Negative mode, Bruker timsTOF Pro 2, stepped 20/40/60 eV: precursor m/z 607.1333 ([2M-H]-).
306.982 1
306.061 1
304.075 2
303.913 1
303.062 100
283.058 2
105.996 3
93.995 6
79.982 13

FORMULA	C12H14F2N2O3S
PRECURSOR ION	C24H27F4N4O6S2-
FRAGMENTS	303.062 C12H13F2N2O3S-; 79.982 H2NO2S-
GROUPS	amide; sulfonamide; benzene ring; aryl fluoride
SMILES	NS(=O)(=O)CCNC(=O)C1CC1c1cc(F)ccc1F
